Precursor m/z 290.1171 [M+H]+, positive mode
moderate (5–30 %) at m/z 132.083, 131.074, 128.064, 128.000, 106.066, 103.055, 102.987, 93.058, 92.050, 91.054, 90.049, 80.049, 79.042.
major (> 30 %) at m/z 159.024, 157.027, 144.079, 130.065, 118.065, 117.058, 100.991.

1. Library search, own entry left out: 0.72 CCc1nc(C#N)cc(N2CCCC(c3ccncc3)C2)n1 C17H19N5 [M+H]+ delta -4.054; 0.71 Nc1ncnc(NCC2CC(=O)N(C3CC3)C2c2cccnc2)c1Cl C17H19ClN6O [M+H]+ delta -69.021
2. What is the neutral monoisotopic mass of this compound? 289.1094
3. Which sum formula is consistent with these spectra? C14H16ClN5
4. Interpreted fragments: 157.027 C5H6ClN4+; 130.065 C9H8N+; 117.058 C8H7N+
5. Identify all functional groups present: pyridine; pyrrolidine; pyrimidine; aryl chloride
6. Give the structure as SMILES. Clc1c(N)ncnc1N1CCC(Cc2ccncc2)C1
7. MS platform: Bruker timsTOF Pro 2
8. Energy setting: 60 eV
9. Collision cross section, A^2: 162.3
